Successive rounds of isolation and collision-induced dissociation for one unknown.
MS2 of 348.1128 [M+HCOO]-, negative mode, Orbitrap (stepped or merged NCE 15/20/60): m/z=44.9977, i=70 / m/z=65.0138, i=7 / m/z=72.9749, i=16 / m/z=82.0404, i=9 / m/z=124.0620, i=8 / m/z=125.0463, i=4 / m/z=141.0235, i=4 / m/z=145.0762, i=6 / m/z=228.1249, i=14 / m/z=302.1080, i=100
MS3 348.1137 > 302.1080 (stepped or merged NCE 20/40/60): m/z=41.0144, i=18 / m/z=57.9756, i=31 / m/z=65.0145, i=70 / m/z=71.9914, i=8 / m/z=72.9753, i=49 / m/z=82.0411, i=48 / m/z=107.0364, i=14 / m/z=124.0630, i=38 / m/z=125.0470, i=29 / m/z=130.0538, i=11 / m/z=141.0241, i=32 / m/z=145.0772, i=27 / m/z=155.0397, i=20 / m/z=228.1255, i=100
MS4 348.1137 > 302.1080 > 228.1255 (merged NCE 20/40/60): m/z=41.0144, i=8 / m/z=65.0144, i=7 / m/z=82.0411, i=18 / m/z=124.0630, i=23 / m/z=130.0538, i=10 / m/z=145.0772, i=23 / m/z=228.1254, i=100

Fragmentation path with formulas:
C15H18N5O3S- -(CH2O2)-> C14H16N5OS-
1. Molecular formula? C14H17N5OS
2. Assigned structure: CC(NC(=O)CSc1nc(N)cc(N)n1)c1ccccc1
